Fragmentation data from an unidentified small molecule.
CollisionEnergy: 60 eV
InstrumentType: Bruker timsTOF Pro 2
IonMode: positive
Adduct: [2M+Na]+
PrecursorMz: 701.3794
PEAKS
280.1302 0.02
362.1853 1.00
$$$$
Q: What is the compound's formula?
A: C20H25N3O2
Q: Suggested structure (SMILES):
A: O=C(CCCc1nc(C2CC2)no1)N1CCCCCc2ccccc21
Q: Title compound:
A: 4-(3-cyclopropyl-1,2,4-oxadiazol-5-yl)-1-(1,2,3,4,5,6-hexahydro-1-benzazocin-1-yl)butan-1-one
